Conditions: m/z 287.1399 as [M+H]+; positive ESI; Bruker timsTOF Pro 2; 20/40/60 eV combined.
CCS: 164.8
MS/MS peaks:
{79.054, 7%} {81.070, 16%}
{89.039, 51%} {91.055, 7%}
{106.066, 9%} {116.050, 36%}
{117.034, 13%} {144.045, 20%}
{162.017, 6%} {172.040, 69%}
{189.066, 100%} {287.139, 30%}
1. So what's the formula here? C16H18N2O3
2. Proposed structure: CC(CO)(NC(=O)c1ocnc1-c1ccccc1)C1CC1
